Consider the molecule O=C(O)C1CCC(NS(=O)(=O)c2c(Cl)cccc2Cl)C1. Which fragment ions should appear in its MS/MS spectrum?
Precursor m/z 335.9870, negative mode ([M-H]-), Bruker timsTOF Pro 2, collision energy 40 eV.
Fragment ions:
peak_mz = 77.9650 79.9571 80.9646 82.0290 110.0607 126.0555 144.9613 159.9720 161.9860 187.9575 190.0176 223.9333
I = 33 10 2 7 100 4 7 4 7 37 57 11
Collision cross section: 165.4
